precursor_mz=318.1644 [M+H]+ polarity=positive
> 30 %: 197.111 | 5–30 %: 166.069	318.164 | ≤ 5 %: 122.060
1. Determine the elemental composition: C17H23N3OS
2. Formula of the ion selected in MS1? C17H24N3OS+
3. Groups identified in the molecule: amide; thiazole
4. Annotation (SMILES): CCc1nc2c(s1)C(N(C)C(=O)c1[nH]c(C)cc1C)CCC2
5. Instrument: Bruker timsTOF Pro 2
6. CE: 20 eV
7. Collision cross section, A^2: 178.2
